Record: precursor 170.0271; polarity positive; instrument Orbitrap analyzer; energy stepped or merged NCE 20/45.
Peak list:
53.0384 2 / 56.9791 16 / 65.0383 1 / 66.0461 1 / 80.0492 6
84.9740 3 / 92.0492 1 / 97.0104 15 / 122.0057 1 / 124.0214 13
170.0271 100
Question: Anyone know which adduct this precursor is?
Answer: [M+H]+
Question: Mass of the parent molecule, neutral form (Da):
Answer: 169.0197
Question: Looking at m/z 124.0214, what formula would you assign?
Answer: C6H6NS+
Question: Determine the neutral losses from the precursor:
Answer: CH2O2 (formic acid (or H2O + CO)) to 124.0214
Question: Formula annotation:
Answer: C7H7NO2S
Question: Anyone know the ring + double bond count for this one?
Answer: 5
Question: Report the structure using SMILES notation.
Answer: C1CC1c1nc(C(=O)O)cs1
Question: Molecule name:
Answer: 2-Cyclopropylthiazole-4-carboxylic acid
